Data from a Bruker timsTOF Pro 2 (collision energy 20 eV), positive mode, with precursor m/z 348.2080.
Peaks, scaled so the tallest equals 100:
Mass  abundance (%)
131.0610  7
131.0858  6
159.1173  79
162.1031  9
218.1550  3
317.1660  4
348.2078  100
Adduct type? [M+H]+. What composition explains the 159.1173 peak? C12H15+. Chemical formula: C22H25N3O. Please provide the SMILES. Cc1cc(C)cc(C2(C(=O)N(C)Cc3nc4ccccc4[nH]3)CCC2)c1.
